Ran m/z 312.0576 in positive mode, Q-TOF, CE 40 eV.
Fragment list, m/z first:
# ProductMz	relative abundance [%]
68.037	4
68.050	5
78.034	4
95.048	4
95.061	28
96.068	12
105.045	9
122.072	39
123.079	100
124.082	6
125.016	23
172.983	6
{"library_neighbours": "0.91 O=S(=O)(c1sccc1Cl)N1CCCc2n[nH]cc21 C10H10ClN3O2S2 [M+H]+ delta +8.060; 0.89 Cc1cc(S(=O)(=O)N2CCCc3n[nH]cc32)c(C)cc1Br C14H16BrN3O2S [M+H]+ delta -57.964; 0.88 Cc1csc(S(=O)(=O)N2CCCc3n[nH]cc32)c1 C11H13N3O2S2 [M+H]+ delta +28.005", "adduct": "[M+H]+", "neutral_mass": "311.0495", "candidate_formulas": "C13H14ClN3O2S (+2.6 ppm), C19H6FN3O (+2.7 ppm), C7H14Cl2F3N5O (-7.8 ppm); 72 CHNOPSFCl formulas within 10 ppm", "formula": "C13H14ClN3O2S", "precursor_ion": "C13H15ClN3O2S+", "fragments": "125.016 C7H6Cl+; 122.072 C6H8N3+; 105.045 C6H5N2+; 96.068 C5H8N2+; 95.061 C5H7N2+", "diagnostic_ions": "125.016 = chlorobenzyl", "smiles": "n1[nH]cc2c1CCCN2S(=O)(=O)c1cccc(C)c1Cl"}
